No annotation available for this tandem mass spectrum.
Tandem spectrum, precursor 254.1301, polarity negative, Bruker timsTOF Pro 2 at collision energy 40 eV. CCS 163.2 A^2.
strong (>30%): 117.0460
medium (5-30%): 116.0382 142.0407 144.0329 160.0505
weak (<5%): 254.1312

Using [M-H]-, the arithmetic 254.1301 + 1.0073 gives 255.1374 Da for M.
Accurate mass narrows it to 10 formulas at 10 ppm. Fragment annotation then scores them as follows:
C15H17N3O +0.8 ppm, 96%
C12H18FN3O2 -3.6 ppm, 80%
C8H14FN9 +6.9 ppm, 84%
Scoring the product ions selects C15H17N3O (mass error +0.8 ppm, RDBE 9).
Sub-formulas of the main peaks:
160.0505 C8H6N3O-, loss of C7H10
144.0329 C8H4N2O-, loss of C7H12N
142.0407 C8H4N3-, loss of C7H12O
117.0460 C7H5N2-, loss of C8H11NO
116.0382 C7H4N2-, loss of C8H12NO
Assigned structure O=C(NCC1(C2CC2)CC1)c1c[nH]c2cccnc12; molecular formula C15H17N3O.
